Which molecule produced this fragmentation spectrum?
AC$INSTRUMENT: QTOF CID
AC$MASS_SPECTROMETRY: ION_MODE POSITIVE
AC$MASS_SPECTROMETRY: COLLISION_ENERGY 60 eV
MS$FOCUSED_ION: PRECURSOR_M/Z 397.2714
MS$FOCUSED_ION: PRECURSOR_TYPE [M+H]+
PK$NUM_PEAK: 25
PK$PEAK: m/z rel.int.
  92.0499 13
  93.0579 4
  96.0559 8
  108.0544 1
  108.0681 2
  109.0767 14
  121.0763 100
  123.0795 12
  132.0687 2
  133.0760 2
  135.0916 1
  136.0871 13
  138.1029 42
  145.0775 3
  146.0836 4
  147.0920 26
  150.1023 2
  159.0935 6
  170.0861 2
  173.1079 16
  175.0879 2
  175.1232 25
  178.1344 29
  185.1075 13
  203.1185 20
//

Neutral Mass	396.2638
Precursor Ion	C22H33N6O+
Fragments	178.1344 C10H16N3+, 138.1029 C7H12N3+, 121.0763 C7H9N2+
Formula	C22H32N6O
Rdbe	10
Groups	amide, aniline nitrogen, pyridine, piperidine
Smiles	CCC(NC(=O)C1CCN(c2ccc(C)cn2)CC1)c1nnc2n1CCCCC2
